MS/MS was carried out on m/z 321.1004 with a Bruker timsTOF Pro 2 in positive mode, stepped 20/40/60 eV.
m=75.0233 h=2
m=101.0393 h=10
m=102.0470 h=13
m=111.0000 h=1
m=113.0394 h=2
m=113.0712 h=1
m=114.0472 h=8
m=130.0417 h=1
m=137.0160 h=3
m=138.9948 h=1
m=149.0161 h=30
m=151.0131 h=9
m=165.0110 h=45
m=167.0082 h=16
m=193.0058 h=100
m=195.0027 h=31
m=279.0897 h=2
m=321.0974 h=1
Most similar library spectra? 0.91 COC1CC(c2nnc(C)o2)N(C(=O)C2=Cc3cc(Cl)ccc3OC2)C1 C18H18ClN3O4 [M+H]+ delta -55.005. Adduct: [M+H]+. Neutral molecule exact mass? 320.0928. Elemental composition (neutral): C16H17ClN2O3. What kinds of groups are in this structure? amide, benzene ring, piperazine, aryl chloride. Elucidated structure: CC(=O)N1CCN(C(=O)C2=Cc3cc(Cl)ccc3OC2)CC1.
